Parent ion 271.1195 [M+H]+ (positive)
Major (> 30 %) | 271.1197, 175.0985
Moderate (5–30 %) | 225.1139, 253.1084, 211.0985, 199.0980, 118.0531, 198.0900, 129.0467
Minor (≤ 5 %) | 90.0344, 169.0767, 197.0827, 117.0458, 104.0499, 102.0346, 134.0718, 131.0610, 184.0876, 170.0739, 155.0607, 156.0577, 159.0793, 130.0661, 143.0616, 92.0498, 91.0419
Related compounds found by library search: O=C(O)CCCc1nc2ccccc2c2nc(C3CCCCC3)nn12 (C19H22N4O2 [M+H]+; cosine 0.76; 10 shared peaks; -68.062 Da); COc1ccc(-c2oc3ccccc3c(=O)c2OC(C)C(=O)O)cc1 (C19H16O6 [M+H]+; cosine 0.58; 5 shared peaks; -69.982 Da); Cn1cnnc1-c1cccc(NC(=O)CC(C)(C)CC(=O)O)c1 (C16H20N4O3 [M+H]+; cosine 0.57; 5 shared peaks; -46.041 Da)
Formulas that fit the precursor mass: C14H14N4O2 (+2.0 ppm), C10H19FO7 (+2.7 ppm), C9H14F4N4O (+6.8 ppm), C6H19ClN8S (-7.3 ppm), C11H20F2O3S (+7.8 ppm); 21 CHNOPSFCl formulas within 10 ppm
Which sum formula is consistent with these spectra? C14H14N4O2
Which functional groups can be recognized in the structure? carboxylic acid, benzene ring, pyrimidine
Enter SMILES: OC(=O)CCCc1nc2ccccc2c2nc(C)nn12
MS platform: Bruker timsTOF Pro 2
Which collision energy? 20/40/60 eV combined
CCS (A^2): 156.2
